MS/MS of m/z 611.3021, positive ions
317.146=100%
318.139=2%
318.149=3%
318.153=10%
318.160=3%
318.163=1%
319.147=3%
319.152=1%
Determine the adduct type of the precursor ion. [2M+Na]+
What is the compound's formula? C15H22N2O4
Instrument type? Bruker timsTOF Pro 2
Energy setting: 20/40 eV combined
CCS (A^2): 238.6
